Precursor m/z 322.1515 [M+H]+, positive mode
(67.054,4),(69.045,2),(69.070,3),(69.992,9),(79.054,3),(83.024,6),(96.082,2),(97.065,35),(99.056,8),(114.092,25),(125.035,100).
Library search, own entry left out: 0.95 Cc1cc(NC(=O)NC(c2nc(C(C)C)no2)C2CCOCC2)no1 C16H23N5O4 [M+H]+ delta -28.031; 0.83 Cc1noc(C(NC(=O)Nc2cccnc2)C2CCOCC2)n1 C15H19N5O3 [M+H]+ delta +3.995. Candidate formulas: C9H22F3N5O2S (-1.3 ppm), C14H19N5O4 (+1.6 ppm), C10H23F3N3O3P (+4.1 ppm), C9H20ClN9O2 (+4.3 ppm); 29 CHNOPSFCl formulas within 10 ppm. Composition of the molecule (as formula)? C14H19N5O4. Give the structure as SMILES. c1(C(NC(=O)Nc2cc(C)on2)C2CCOCC2)nc(C)no1. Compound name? 1-[(3-methyl-1,2,4-oxadiazol-5-yl)(oxan-4-yl)methyl]-3-(5-methyl-1,2-oxazol-3-yl)urea. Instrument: Bruker timsTOF Pro 2. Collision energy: 40 eV. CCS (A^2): 175.3.
